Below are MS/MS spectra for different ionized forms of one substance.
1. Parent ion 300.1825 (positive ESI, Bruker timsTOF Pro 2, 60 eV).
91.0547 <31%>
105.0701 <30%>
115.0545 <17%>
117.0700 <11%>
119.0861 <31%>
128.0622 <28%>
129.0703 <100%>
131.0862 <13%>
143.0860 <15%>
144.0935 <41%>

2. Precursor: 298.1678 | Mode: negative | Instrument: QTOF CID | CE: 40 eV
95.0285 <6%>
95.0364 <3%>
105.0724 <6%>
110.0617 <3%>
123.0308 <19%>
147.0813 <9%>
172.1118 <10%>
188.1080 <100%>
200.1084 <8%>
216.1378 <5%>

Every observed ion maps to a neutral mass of 299.1752 from 300.1825 as [M+H]+; 299.1751 from 298.1678 as [M-H]-.
FORMULA: C16H21N5O
FRAGMENTS: from the [M+H]+ precursor, 144.0935 C11H12+, 129.0703 C10H9+, 119.0861 C9H11+, 105.0701 C8H9+, 91.0547 C7H7+
SMILES: Cc1ccc(C2CCCN2C(=O)CCc2nn[nH]n2)cc1C
